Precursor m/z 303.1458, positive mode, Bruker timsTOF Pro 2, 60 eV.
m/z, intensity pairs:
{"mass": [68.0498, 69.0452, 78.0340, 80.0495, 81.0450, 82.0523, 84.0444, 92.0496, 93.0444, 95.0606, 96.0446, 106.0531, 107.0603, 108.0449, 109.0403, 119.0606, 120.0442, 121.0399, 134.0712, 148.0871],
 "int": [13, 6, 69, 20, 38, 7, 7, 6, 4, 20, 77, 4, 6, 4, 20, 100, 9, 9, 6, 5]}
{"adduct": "[M+H]+", "formula": "C15H18N4O3", "smiles": "COC1CC(c2ncc[nH]2)N(C(=O)COc2cccnc2)C1"}
